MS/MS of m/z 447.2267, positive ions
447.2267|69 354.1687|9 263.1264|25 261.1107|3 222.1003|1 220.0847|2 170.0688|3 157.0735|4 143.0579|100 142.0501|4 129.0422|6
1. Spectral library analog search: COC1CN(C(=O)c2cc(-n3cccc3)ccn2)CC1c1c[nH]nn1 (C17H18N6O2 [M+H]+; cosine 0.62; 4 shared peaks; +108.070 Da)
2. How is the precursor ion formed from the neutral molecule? [M+Na]+
3. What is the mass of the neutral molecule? 424.2375
4. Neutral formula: C26H28N6
5. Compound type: Organoheterocyclic compounds > Pyridines and derivatives > 2-pyridylmethylamines
6. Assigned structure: c1ccc(CN(CCN(Cc2ccccn2)Cc2ccccn2)Cc2ccccn2)nc1
7. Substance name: TPEN
8. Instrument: Orbitrap ID-X, MSn scans merged into one pseudo-MS2
9. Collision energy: stepped or merged NCE 20/40/60
